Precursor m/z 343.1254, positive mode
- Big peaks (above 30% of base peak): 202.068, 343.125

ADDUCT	[M+Na]+
NEUTRAL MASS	320.1359
CANDIDATE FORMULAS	C17H21FN2OS (+1.0 ppm), C15H26FO2PS (-4.2 ppm), C14H19F3N2O3 (+4.4 ppm), C11H24Cl2F2N4 (+4.9 ppm); 23 CHNOPSFCl formulas within 5 ppm
FORMULA	C17H21FN2OS
PRECURSOR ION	C17H21FN2NaOS+
FRAGMENTS	202.068 C12H12NS+
SMILES	OCC1CC(F)CN1Cc1csc(CCc2ccccc2)n1
INSTRUMENT	Orbitrap ID-X
COLLISION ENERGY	45% (normalized)
